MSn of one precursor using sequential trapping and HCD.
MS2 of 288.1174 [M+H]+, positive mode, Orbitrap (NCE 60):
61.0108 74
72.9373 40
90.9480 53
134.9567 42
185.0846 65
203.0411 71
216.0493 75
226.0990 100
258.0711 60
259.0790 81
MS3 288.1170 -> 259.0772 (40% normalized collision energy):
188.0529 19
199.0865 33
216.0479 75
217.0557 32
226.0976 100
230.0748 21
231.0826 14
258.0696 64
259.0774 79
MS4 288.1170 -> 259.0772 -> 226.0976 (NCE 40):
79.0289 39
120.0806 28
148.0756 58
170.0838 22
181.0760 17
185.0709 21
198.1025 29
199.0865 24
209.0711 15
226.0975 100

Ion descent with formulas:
C15H18N3OS+ -(C2H5)-> C13H13N3OS+ -(HS)-> C13H12N3O+
1. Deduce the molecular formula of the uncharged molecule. C15H17N3OS
2. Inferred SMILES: C1(=O)Cc2cc(-c3nc(NCC)sc3C)ccc2N1C
